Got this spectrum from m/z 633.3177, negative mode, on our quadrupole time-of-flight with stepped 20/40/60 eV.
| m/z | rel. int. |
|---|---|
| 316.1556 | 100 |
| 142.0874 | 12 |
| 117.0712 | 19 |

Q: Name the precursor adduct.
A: [2M-H]-
Q: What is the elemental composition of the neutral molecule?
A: C18H23NO4
Q: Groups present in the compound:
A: carboxylic acid; amide; benzene ring; pyrrolidine
Q: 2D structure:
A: CC1CC(C(=O)N2CC(C(=O)O)C(c3ccccc3)C2)CCO1
